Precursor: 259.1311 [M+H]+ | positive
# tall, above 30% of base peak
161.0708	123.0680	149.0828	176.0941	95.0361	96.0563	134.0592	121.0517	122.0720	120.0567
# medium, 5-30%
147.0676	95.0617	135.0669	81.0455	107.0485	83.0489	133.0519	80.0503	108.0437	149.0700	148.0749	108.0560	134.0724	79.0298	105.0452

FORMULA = C12H14N6O
SMILES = CCc1cc(NCc2nocc2C)n2ncnc2n1
INSTRUMENT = Bruker timsTOF Pro 2
COLLISION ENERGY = 60 eV
CCS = 160.2
